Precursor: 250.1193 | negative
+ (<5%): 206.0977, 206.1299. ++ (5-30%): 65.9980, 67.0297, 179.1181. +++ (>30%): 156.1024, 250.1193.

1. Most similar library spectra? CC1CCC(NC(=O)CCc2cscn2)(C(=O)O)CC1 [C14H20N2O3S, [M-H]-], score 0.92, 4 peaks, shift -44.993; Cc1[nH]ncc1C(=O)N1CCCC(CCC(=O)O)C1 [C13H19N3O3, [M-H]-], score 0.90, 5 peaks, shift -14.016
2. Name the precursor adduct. [M-H]-
3. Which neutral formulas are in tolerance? C10H19F2N3S (-0.8 ppm), C12H17N3O3 (-1.7 ppm), C7H18ClN7O (+1.8 ppm)
4. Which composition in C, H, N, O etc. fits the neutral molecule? C12H17N3O3
5. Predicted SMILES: O=C(O)CCC1CCN(C(=O)c2cn[nH]c2)CC1
6. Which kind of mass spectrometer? Orbitrap ID-X
7. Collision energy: NCE 20/30/45/60 merged
